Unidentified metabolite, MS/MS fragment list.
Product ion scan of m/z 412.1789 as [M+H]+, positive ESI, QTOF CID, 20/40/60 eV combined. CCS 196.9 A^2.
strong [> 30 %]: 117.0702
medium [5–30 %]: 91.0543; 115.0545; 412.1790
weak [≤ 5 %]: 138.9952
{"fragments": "117.0702 C9H9+; 115.0545 C9H7+; 91.0543 C7H7+", "diagnostic_ions": "91.0543 = benzyl/tropylium", "formula": "C23H26ClN3O2", "groups": "amide; tertiary amine; benzene ring; piperazine; aryl chloride", "smiles": "O=C(NCCC(=O)N1CCN(CC=Cc2ccccc2)CC1)c1ccc(Cl)cc1"}
